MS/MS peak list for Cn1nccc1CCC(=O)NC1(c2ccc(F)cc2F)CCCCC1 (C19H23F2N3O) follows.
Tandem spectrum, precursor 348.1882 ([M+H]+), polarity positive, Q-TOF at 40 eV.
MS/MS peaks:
127.0363|100 / 95.0610|36 / 137.0717|14 / 154.0984|9 / 153.0521|8 / 195.0990|6 / 109.0769|3
